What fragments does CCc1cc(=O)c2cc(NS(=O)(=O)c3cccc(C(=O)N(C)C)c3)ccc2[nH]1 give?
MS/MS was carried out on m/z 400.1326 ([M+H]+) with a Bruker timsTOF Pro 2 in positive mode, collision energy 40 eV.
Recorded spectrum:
high, > 30 % | 188.095 [C11H12N2O+] 263.118
mid, 5–30 % | 291.113 161.084 400.134 [C20H22N3O4S+] 355.076 [C18H15N2O4S+] 289.098 276.090
